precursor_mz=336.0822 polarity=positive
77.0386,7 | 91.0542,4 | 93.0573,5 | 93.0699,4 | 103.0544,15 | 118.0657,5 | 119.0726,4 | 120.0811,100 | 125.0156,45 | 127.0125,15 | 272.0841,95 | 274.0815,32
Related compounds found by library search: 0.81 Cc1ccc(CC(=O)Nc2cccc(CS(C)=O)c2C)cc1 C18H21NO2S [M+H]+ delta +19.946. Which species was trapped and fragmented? [M+H]+. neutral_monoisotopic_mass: 335.0747. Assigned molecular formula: C17H18ClNO2S. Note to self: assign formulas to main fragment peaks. 272.0841 C16H15ClNO+; 125.0156 C7H6Cl+; 120.0811 C8H10N+. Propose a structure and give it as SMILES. Cc1c(CS(C)=O)cccc1NC(=O)Cc1cccc(Cl)c1. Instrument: Bruker timsTOF Pro 2. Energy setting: stepped 20/40/60 eV. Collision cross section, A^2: 175.5.
